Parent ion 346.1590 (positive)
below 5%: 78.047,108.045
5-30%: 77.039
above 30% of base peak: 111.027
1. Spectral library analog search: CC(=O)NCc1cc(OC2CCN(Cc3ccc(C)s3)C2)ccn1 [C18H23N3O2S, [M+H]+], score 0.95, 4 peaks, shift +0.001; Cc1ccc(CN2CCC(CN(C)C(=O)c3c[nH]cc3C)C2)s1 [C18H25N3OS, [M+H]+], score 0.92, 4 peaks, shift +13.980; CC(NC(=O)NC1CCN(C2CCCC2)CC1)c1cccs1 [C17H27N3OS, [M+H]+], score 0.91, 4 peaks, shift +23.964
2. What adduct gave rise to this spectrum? [M+H]+
3. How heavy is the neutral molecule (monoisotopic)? 345.1511
4. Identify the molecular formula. C18H23N3O2S
5. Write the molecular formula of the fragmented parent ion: C18H24N3O2S+
6. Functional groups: amide; tertiary amine; pyridine; pyrrolidine; thiophene
7. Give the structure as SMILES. CC(=O)NCc1cc(OC2CCN(Cc3sccc3C)C2)ccn1
8. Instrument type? Bruker timsTOF Pro 2
9. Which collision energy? 60 eV
10. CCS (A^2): 174.9
